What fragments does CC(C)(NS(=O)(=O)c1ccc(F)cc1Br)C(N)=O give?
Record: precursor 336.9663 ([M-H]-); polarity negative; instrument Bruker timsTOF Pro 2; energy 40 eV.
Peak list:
77.965 Th / 11
78.919 Th / 100
126.013 Th / 3
163.015 Th / 3
171.987 Th / 13
171.994 Th / 4
212.019 Th / 3
229.048 Th / 4
251.914 Th / 64
CCS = 157.1
